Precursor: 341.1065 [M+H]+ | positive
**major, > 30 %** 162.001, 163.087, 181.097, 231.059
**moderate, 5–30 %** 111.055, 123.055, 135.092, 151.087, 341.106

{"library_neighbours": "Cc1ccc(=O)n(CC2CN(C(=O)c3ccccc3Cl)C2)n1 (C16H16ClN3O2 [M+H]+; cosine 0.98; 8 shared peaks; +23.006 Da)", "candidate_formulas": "C17H16N4O2S (-0.5 ppm), C9H18ClFN8OS (-1.4 ppm), C12H16F4N4OS (+3.3 ppm), C12H20O11 (-3.9 ppm), C8H16F4N4O6 (-4.0 ppm); 43 CHNOPSFCl formulas within 5 ppm", "formula": "C17H16N4O2S", "groups": "amide; benzene ring; thiazole", "smiles": "Cc1ccc(=O)n(CC2CN(C(=O)c3ccc4ncsc4c3)C2)n1", "name": "2-{[1-(1,3-benzothiazole-6-carbonyl)azetidin-3-yl]methyl}-6-methyl-2,3-dihydropyridazin-3-one", "instrument": "Orbitrap ID-X", "collision_energy": "NCE 30%"}
